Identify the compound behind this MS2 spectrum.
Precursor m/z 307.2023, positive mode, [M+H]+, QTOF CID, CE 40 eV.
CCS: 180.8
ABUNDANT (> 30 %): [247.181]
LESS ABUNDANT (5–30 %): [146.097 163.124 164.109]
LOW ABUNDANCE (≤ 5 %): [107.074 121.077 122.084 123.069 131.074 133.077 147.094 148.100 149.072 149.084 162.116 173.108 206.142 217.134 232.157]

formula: C17H26N2O3
smiles: CCC(Nc1ccc(C)c(NC(=O)C(C)(C)C)c1)C(=O)OC
